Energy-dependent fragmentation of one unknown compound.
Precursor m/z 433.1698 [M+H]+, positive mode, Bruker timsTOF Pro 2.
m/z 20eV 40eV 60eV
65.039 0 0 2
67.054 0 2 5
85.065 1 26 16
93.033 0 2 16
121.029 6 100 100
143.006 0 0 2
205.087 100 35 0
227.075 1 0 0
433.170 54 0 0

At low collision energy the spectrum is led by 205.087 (C12H13O3+); at high energy, 121.029 (C7H5O2+) takes over.
Suggest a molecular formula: C23H26ClFN2O3. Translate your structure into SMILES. O=C(c1ccc(OCC2CCCO2)cc1)N1CCN(Cc2c(F)cccc2Cl)CC1. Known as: 1-[(2-chloro-6-fluorophenyl)methyl]-4-{4-[(oxolan-2-yl)methoxy]benzoyl}piperazine.
